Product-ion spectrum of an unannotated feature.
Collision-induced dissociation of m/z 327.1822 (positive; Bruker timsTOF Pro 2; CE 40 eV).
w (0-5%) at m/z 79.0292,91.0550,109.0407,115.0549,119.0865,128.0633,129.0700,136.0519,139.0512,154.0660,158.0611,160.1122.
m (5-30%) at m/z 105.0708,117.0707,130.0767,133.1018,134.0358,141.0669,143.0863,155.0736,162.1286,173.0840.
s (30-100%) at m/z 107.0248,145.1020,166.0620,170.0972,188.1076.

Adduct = [M+H]+
Neutral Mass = 326.1743
Fragments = 188.1076 C12H14NO+; 173.0840 C9H9N4+; 170.0972 C12H12N+; 166.0620 C7H8N3O2+; 145.1020 C11H13+; 134.0358 C6H4N3O+; 133.1018 C10H13+; 107.0248 C5H3N2O+
Formula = C18H22N4O2
Rdbe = 10
Groups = methoxy; urea; benzene ring; pyrimidine
Smiles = c12c(C)cc(C)cc1CN(C(=O)Nc1cc(COC)ncn1)CC2
